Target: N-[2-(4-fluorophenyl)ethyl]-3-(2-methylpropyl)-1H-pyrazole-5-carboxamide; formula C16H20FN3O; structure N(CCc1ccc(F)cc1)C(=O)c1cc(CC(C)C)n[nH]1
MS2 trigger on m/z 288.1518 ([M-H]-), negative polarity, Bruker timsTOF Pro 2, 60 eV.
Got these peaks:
low, <5%: m/z 66.0354 [C4H4N-], 89.0391 [C7H5-]
mid, 5-30%: m/z 65.0136 [C3HN2-], 65.0178, 78.0337, 79.0193, 82.0667, 105.0339, 106.0672, 109.0462 [C7H6F-], 148.0905
high, >30%: m/z 80.0375 [C4H4N2-], 81.0459 [C4H5N2-], 107.0614 [C6H7N2-], 123.0932 [C7H11N2-]
Collision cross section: 177.2
